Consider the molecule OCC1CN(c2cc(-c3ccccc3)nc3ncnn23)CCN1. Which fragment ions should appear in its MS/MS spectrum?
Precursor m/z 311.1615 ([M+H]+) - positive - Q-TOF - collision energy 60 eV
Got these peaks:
89.040 : 4%; 103.042 : 21%; 104.050 : 4%;
115.055 : 11%; 116.050 : 10%; 128.050 : 33%;
129.047 : 7%; 143.061 : 11%; 154.066 : 5%;
169.077 : 4%; 170.072 : 5%; 171.067 : 100%;
195.067 : 6%; 197.082 : 8%; 224.094 : 15%;
238.110 : 7%
CCS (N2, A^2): 177.8
